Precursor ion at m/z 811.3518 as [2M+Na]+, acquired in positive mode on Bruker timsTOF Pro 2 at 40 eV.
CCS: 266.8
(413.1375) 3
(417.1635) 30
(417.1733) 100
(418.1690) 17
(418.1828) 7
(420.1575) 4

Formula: C22H23FN4O2
Rdbe: 13
